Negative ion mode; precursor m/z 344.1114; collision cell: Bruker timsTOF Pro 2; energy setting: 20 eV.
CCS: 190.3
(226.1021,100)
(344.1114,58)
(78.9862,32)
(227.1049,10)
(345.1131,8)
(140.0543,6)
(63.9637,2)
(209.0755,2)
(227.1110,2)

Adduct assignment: [M-H]-
Neutral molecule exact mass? 345.1181
Predicted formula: C14H23N3O3S2
Anyone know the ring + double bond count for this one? 5
Groups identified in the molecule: sulfone; urea; thiazole
Elucidated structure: CC(NC(=O)NC1CCS(=O)(=O)C1)c1nc(C(C)(C)C)cs1
